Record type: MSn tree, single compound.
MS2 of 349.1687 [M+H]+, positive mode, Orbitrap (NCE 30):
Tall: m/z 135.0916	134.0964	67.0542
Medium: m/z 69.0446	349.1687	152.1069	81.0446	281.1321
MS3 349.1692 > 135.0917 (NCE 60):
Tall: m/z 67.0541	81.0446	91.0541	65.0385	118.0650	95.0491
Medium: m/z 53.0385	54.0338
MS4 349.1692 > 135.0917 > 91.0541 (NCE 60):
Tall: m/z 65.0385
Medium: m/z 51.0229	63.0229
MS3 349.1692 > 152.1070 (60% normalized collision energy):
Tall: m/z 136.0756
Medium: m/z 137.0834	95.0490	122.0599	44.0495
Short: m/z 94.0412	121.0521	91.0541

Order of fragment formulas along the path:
C17H25N4O2S+ -(C9H14N2O2S)-> C8H11N2+ -(CH4N2)-> C7H7+
Based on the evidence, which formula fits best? C17H24N4O2S. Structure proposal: Cc1ccc(S(=O)(=O)NC2CC(Cn3cccn3)C2)cc1N(C)C.
